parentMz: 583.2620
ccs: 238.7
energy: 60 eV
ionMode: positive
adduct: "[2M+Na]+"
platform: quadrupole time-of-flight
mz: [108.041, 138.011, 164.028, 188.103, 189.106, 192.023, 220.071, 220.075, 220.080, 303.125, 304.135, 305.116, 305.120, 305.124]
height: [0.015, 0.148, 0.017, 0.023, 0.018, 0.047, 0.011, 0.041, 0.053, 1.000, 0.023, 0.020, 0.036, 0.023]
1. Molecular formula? C13H20N4OS
2. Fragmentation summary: 303.125 C13H20N4NaOS+, 138.011 C5H4N3S+
3. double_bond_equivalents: 6
4. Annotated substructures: amide, thioether
5. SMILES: CC(Sc1nncn1C)C(=O)NCC1(C2CC2)CC1
6. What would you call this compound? N-({[1,1'-bi(cyclopropane)]-1-yl}methyl)-2-[(4-methyl-4H-1,2,4-triazol-3-yl)sulfanyl]propanamide
